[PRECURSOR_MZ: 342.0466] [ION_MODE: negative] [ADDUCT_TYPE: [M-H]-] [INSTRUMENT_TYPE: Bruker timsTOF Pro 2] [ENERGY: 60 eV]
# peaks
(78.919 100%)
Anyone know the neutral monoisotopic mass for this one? 343.0532
Formula: C13H18BrN3O3
PRECURSOR_FORMULA: C13H17BrN3O3-
Which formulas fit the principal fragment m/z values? 78.919 Br-
SMILES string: Cc1ncc(NC(=O)NC2(CO)CCOC2)c(C)c1Br
